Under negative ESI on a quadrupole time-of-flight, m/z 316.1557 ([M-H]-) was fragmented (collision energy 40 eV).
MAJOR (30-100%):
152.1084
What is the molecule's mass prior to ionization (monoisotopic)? 317.1627. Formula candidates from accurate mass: C18H23NO4 (+0.8 ppm), C16H25F2NOS (+1.5 ppm), C15H24FNO5 (-2.8 ppm), C8H22ClF2N9 (-7.9 ppm); 27 CHNOPSFCl formulas within 10 ppm. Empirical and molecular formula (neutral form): C18H23NO4. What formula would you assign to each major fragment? 152.1084 C9H14NO-. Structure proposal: CN(Cc1ccc(OCC(=O)O)cc1)C(=O)C1CCC=CCC1.
